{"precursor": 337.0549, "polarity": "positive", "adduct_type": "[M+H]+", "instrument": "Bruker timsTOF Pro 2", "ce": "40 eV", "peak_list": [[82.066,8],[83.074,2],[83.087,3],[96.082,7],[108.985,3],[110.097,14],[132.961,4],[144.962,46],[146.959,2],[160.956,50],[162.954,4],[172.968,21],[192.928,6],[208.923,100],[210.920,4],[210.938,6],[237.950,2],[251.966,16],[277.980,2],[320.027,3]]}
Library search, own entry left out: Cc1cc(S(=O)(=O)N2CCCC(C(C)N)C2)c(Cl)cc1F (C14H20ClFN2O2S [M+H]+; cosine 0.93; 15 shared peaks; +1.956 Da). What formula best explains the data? C13H18Cl2N2O2S. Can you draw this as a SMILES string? CC(N)C1CCCN(S(=O)(=O)c2c(Cl)cccc2Cl)C1.
